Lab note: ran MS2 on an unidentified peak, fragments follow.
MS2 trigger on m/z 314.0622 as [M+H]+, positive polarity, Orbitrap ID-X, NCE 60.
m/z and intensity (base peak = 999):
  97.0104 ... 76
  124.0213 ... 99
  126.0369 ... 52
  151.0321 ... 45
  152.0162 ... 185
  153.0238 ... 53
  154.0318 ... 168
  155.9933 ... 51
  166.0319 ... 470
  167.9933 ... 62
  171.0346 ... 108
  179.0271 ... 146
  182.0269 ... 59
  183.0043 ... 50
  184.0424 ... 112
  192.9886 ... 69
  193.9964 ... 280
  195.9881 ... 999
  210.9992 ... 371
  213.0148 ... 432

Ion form [M+H]+; neutral M computed as 314.0622 - 1.0073 = 313.0549.
Got 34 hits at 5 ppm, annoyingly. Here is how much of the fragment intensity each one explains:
C8H11F3N5O3P -0.8 ppm, 65%
C12H15N3O3S2 -1.8 ppm, 100%
C12H10ClF2N5O +2.3 ppm, 55%
C11H10F2N5O2P +2.9 ppm, 67%
For C12H15N3O3S2, m/z 179.0271 corresponds to C8H7N2OS+; C11H10F2N5O2P offers no such fragment.
C12H15N3O3S2 is favoured by the fragmentation data (-1.8 ppm; RDBE 7).
What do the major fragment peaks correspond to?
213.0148 C8H9N2OS2+, loss of C4H7NO2
210.9992 C8H7N2OS2+, loss of C4H9NO2
195.9881 C8H6NOS2+, loss of C4H10N2O2
193.9964 C8H6N2S2+, loss of C4H10NO3
192.9886 C8H5N2S2+, loss of C4H11NO3
183.0043 C7H7N2S2+, loss of C5H9NO3
179.0271 C8H7N2OS+, loss of C4H9NO2S
151.0321 C7H7N2S+, loss of C5H9NO3S
Name: ethyl [(3-amino-5,6-dimethyl-4-oxo-3,4-dihydrothieno[2,3-d]pyrimidin-2-yl)sulfanyl]acetate; Formula: C12H15N3O3S2; SMILES: CCOC(=O)CSc1nc2sc(C)c(C)c2c(=O)n1N
